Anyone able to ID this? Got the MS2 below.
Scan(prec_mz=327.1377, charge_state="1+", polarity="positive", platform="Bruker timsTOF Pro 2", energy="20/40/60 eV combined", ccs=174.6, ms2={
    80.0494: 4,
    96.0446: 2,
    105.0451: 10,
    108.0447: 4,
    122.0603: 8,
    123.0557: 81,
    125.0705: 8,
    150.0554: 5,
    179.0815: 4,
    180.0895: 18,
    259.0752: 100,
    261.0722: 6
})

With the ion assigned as [M+H]+, the free molecule has mass 327.1377 - 1.0073 = 326.1304.
formula_candidates=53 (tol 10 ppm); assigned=C15H22N2O4S; error=+1.2 ppm; rdbe=6
My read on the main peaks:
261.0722 C13H13N2O2S+, loss of C2H10O2
259.0752 C10H15N2O4S+, loss of C5H8
180.0895 C9H12N2O2+, loss of C6H11O2S
125.0705 C6H9N2O+, loss of C9H14O3S
123.0557 C6H7N2O+, loss of C9H16O3S
122.0603 C7H8NO+, loss of C8H15NO3S
108.0447 C6H6NO+, loss of C9H17NO3S
105.0451 C6H5N2+, loss of C9H18O4S
80.0494 C5H6N+, loss of C10H17NO4S
Substructures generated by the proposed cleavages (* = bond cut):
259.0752 *Oc1cc(CNC(=O)C(C)S(C)(=O)=O)ccn1
180.0895 *Oc1cc(CNC(=O)C(*)C)ccn1
125.0705 *NCc1ccnc(O*)c1
123.0557 *NCc1ccnc(O*)c1
Answer: N-{[2-(cyclopentyloxy)pyridin-4-yl]methyl}-2-methanesulfonylpropanamide; C15H22N2O4S; CC(C(=O)NCc1ccnc(OC2CCCC2)c1)S(C)(=O)=O
